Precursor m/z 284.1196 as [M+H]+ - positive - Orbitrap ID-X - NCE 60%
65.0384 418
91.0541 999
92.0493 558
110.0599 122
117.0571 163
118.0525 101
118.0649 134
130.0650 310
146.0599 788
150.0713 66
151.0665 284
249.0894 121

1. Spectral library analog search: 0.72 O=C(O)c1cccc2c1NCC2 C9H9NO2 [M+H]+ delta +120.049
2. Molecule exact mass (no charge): 283.1121
3. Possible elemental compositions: C10H22ClN3O2S (+0.7 ppm), C16H14FN3O (+0.8 ppm), C9H22N3O3PS (+1.3 ppm); 9 CHNOPSFCl formulas within 5 ppm
4. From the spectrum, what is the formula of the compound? C16H14FN3O
5. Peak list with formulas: 249.0894 C15H11N3O+; 151.0665 C8H8FN2+; 91.0541 C7H7+
6. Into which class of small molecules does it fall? Diazanaphthalenes / Benzodiazines
7. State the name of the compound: afloqualone
8. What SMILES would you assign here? Cc1ccccc1-n1c(CF)nc2ccc(N)cc2c1=O
